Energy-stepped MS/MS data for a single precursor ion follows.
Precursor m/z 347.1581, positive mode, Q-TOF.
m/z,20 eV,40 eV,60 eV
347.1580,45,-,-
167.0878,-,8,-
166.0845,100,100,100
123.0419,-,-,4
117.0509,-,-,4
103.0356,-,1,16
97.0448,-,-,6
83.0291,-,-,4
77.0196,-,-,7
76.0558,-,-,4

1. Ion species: [M+H]+
2. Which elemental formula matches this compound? C16H21F3N2O3
3. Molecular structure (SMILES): c1c(NC(=O)CN2CCCC(C(F)(F)F)C2)cc(OC)cc1OC
